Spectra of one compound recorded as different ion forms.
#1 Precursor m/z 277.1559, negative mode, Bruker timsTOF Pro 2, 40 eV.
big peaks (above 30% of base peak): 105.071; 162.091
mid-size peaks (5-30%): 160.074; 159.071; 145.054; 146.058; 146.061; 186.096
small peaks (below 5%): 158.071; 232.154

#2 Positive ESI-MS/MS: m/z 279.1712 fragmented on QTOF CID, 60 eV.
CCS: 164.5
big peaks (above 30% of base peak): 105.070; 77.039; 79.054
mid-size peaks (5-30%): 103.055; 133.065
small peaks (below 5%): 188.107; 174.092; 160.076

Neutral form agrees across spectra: 278.1632 from 277.1559 as [M-H]-, 278.1639 from 279.1712 as [M+H]+.
Question: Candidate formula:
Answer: C15H22N2O3
Question: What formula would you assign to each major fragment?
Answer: from the [M+H]+ precursor, 188.107 C12H14NO+, 133.065 C9H9O+, 105.070 C8H9+, 103.055 C8H7+, 77.039 C6H5+
Question: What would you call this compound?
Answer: 2-{N-[2-(dimethylamino)ethyl]-1-(2,5-dimethylphenyl)formamido}acetic acid
Question: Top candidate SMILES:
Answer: Cc1ccc(C)c(C(=O)N(CCN(C)C)CC(=O)O)c1
